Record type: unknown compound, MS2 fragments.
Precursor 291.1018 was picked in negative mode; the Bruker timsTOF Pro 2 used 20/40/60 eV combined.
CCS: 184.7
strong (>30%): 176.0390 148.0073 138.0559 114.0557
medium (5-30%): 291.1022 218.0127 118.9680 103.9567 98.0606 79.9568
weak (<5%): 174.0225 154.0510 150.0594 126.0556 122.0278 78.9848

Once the [M-H]- adduct is accounted for, M = 291.1018 + 1.0073 = 292.1091 Da.
Even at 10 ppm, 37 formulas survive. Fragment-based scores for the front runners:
C13H17N4O2P +0.6 ppm, 87%
C11H20N2O5S -0.7 ppm, 99%
C9H14F2N6O3 -1.6 ppm, 89%
C12H13FN6O2 +2.3 ppm, 88%
C10H18FN4O3P -3.4 ppm, 89%
Since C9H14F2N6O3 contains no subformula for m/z 103.9567, and C11H20N2O5S yields C2O3S-, the latter is preferred.
Assigned: C11H20N2O5S; ppm error -0.7; rings + double bonds 3.
Fragment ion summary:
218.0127 C7H8NO5S-, loss of diethylamine (C4H11N)
176.0390 C6H10NO3S-, loss of C5H9NO2
148.0073 C4H6NO3S-, loss of C7H13NO2
138.0559 C7H8NO2-, loss of C4H11NO3S
114.0557 C5H8NO2-, loss of C6H11NO3S
103.9567 C2O3S-, loss of C9H19N2O2
79.9568 O3S-, loss of C11H19N2O2
These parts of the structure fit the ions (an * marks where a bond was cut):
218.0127 *S(=O)(=O)CC(=O)N1CCC(C(=O)O)C1
176.0390 *C(=O)CS(=O)(=O)N(CC)CC
138.0559 *CC(=O)N1CCC(C(*)=O)C1
114.0557 *N1CCC(C(=O)O)C1
The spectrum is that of 1-[2-(diethylsulfamoyl)acetyl]pyrrolidine-3-carboxylic acid, C11H20N2O5S, SMILES CCN(CC)S(=O)(=O)CC(=O)N1CCC(C(=O)O)C1.
